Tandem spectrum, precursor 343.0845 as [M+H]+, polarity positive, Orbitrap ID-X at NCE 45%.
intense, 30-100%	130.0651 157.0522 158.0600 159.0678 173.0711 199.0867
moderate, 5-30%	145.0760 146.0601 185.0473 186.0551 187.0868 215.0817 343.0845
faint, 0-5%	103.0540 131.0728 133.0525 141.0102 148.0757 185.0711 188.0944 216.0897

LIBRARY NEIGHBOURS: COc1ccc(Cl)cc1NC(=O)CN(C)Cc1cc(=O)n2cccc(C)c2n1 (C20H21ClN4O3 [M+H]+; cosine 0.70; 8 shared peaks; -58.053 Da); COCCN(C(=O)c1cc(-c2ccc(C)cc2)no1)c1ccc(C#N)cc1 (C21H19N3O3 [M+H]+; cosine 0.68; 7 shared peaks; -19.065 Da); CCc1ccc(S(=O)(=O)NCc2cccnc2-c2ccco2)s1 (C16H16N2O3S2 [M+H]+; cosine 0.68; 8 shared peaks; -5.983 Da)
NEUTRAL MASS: 342.0771
CANDIDATE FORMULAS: C18H15ClN2O3 (+0.3 ppm), C10H16ClF5N2O3 (+0.8 ppm), C7H18Cl2F2N6O3 (-3.9 ppm); 50 CHNOPSFCl formulas within 5 ppm
FORMULA: C18H15ClN2O3
FRAGMENTS: 173.0711 C10H9N2O+; 158.0600 C10H8NO+; 130.0651 C9H8N+
SMILES: O=C(COc1ccc(Cl)cc1)NCc1cccnc1-c1ccco1
